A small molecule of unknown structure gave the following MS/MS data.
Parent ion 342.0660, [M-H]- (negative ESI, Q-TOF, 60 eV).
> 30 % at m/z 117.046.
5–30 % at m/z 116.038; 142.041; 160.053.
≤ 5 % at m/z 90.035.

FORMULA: C17H14ClN3O3
GROUPS: carboxylic acid; amide; benzene ring; pyrazole; aryl chloride
SMILES: O=C(O)CC(NC(=O)c1ccc2[nH]ncc2c1)c1cccc(Cl)c1
